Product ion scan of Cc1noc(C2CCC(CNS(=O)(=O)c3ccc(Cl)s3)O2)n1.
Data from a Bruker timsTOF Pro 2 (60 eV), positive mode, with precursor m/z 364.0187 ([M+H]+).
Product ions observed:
MZ	I(rel)	label
72.984	23
80.049	4	C5H6N+
82.065	4	C5H8N+
83.050	3	C5H7O+
85.040	2	C3H5N2O+
93.035	3
104.956	100
116.957	29	C4H2ClS+
132.951	40
136.023	2
180.919	38	C4H2ClO2S2+
Ion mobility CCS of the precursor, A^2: 173.2
